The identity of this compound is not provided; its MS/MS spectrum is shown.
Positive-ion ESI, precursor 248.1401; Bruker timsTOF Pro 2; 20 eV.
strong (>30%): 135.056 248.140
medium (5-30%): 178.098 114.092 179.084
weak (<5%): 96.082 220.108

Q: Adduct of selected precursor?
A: [M+H]+
Q: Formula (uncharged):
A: C13H17N3O2
Q: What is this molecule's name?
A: 4-{1H,4H,5H,6H-cyclopenta[c]pyrazole-3-carbonyl}-7-oxa-4-azaspiro[2.5]octane
Q: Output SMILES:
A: C12(CC1)COCCN2C(=O)c1n[nH]c2c1CCC2
